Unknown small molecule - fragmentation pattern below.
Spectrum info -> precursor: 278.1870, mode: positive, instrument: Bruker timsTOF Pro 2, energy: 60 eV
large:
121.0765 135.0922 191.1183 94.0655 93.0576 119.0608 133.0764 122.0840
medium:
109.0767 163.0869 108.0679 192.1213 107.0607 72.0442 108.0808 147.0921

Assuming [M+H]+, what neutral mass results? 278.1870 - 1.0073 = 277.1797 Da.
8 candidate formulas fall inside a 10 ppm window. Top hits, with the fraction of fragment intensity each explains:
C8H23N9S 0.0 ppm, 33%
C15H23N3O2 +2.5 ppm, 98%
C13H28NO3P -3.5 ppm, 40%
C10H24ClN7 +5.6 ppm, 19%
C8H20FN9O +8.1 ppm, 51%
Fragments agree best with C15H23N3O2, which has 6 rings plus double bonds and a +2.5 ppm error.
Subformula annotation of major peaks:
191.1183 C11H15N2O+, loss of C4H9NO
135.0922 C8H11N2+, loss of C7H13NO2
133.0764 C8H9N2+, loss of C7H15NO2
122.0840 C7H10N2+, loss of C8H14NO2
121.0765 C7H9N2+, loss of C8H15NO2
119.0608 C7H7N2+, loss of C8H17NO2
109.0767 C6H9N2+, loss of C9H15NO2
94.0655 C6H8N+, loss of C9H16N2O2
93.0576 C6H7N+, loss of C9H17N2O2
Which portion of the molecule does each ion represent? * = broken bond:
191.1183 *C1(O)CCCN(c2ccncc2C)C1
109.0767 *N(*)c1ccncc1C
94.0655 *c1ccncc1C
93.0576 *c1ccncc1C
The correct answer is 2-[3-hydroxy-1-(3-methylpyridin-4-yl)piperidin-3-yl]-N,N-dimethylacetamide, C15H23N3O2, SMILES Cc1cnccc1N1CCCC(O)(CC(=O)N(C)C)C1.
